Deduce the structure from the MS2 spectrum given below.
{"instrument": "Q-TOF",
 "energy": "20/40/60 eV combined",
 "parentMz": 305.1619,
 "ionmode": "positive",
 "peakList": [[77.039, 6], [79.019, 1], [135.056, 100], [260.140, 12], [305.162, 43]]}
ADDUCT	[M+H]+
FORMULA	C15H20N4O3
RDBE	8
SMILES	n12nc(C(=O)N3CC4COCCC4(C(N)=O)C3)cc1CCC2
